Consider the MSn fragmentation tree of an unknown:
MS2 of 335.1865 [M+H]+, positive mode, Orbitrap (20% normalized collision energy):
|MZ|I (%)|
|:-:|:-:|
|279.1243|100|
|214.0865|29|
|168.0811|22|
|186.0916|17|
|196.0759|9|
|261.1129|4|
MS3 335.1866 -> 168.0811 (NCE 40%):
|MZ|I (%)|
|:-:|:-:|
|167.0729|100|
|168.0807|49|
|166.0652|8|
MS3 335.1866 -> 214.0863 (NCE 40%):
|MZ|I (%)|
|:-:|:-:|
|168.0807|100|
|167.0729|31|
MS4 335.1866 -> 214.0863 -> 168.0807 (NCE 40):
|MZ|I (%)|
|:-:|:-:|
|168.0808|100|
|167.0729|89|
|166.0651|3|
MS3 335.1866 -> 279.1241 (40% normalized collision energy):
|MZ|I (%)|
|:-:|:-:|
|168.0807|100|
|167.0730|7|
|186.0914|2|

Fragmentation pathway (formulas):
C20H23N4O+ -(C8H13N3O)-> C12H10N+
C20H23N4O+ -(C4H8)-> C16H15N4O+
Formula	C20H22N4O
Smiles	CC(C)(C)n1nccc1NC(=O)c1nc2ccccc2cc1C1CC1
